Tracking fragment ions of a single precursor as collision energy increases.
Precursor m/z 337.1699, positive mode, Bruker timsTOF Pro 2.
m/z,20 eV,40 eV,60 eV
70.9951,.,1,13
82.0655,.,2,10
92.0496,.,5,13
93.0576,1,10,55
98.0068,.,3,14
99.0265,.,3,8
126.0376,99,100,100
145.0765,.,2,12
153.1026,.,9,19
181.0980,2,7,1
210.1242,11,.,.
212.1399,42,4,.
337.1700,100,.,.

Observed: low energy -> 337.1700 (C16H25N4O2S+) base peak; high energy -> 126.0376 (C6H8NS+) base peak.
1. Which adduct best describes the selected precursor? [M+H]+
2. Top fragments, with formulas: 212.1399 C10H18N3O2+; 210.1242 C10H16N3O2+; 153.1026 C8H13N2O+; 145.0765 C9H9N2+; 126.0376 C6H8NS+; 98.0068 C4H4NS+; 93.0576 C6H7N+; 92.0496 C6H6N+
3. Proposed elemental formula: C16H24N4O2S
4. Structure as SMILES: CCc1ncc(CN(C)CCN2C(=O)NC3(CCCC3)C2=O)s1
